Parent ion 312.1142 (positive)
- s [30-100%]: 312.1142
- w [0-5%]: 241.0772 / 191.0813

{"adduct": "[M+H]+", "neutral_mass": "311.1070", "candidate_formulas": "C10H22N3O4PS (+0.2 ppm), C17H14FN3O2 (-0.3 ppm), C11H22ClN3O3S (-0.4 ppm), C10H14FN9S (-2.5 ppm), C12H17F4N3S (-3.2 ppm); 22 CHNOPSFCl formulas within 5 ppm", "formula": "C17H14FN3O2", "smiles": "CCc1nnc(-c2ccc(NC(=O)c3ccc(F)cc3)cc2)o1", "instrument": "Orbitrap ID-X", "collision_energy": "NCE 20%"}
